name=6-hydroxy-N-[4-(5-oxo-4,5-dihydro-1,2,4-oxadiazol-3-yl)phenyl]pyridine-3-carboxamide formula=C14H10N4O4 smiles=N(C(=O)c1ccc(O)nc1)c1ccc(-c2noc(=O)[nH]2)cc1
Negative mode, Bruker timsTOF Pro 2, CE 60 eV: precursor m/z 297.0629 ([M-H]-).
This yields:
**dominant** 131.0483, 94.0307
**intermediate** 158.0362
**minor** 93.0205
